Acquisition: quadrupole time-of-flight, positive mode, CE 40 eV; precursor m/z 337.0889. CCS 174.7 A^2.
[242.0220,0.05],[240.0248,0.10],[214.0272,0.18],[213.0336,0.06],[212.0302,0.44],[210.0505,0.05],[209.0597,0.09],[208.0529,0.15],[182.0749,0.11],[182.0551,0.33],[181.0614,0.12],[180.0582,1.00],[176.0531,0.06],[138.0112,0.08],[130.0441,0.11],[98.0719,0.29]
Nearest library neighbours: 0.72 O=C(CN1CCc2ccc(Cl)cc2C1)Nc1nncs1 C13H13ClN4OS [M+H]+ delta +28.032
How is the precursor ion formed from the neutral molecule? [M+H]+
Molecular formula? C15H17ClN4OS
If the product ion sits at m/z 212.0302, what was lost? C5H7N3O
Groups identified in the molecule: lactam; thioether; benzene ring; aryl chloride
Deduced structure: CCc1nnc(SC2CCCN(c3ccccc3Cl)C2=O)[nH]1
Putative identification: 1-(2-chlorophenyl)-3-[(5-ethyl-4H-1,2,4-triazol-3-yl)sulfanyl]piperidin-2-one
